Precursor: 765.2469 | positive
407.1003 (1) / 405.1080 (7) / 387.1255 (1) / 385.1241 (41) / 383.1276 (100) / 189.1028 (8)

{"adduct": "[2M+H]+", "formula": "C20H19ClN4O2", "precursor_ion": "C40H39Cl2N8O4+", "fragments": "189.1028 C11H13N2O+", "name": "7-[(1-{3-[(4-chlorophenyl)methyl]-1,2,4-oxadiazol-5-yl}ethyl)amino]-1,2,3,4-tetrahydroquinolin-2-one", "smiles": "CC(Nc1ccc2c(c1)NC(=O)CC2)c1nc(Cc2ccc(Cl)cc2)no1", "instrument": "Bruker timsTOF Pro 2", "collision_energy": "20 eV", "ccs": "254.2"}
